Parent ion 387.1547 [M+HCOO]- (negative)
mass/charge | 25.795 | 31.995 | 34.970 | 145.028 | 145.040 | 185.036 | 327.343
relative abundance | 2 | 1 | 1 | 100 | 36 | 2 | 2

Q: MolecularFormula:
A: C17H21F3N2O2
Q: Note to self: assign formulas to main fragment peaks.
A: 145.028 C7H4F3-
Q: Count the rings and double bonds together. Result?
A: 7
Q: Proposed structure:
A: O=C(NCCc1cc(F)c(F)c(F)c1)NC1CCOC(C2CC2)C1
Q: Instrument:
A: Bruker timsTOF Pro 2
Q: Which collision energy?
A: 60 eV
Q: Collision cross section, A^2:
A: 188.6
